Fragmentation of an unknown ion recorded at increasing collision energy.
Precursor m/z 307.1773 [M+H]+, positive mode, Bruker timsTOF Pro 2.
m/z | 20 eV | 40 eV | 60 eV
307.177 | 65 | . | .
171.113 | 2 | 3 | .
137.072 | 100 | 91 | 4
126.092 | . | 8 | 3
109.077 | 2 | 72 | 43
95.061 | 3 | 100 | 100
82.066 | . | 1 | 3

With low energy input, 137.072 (C7H9N2O+) is the prominent product ion; with high energy input, 95.061 (C5H7N2+) is.
FRAGMENTS	137.072 C7H9N2O+; 109.077 C6H9N2+; 95.061 C5H7N2+
FORMULA	C15H22N4O3
SMILES	Cn1ccc(CCC(=O)N2CC3COCCC3(C(N)=O)C2)n1
